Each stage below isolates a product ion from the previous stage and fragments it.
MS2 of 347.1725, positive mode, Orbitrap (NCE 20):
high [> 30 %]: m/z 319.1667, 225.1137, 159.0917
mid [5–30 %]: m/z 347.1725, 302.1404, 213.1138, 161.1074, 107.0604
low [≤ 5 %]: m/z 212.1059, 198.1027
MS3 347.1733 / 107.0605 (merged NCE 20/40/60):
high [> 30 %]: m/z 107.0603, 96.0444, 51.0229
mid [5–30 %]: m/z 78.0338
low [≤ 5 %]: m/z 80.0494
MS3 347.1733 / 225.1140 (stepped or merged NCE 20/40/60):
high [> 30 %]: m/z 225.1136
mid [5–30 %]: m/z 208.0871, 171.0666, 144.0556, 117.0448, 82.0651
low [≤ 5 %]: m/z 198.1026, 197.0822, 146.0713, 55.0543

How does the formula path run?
C18H19N8+, minus C12H12N6 gives C6H7N2+
{"adduct": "[M+H]+", "formula": "C18H18N8", "smiles": "c1ccc(NCC2CCN(c3nc4ccccc4n4nnnc34)C2)nc1"}
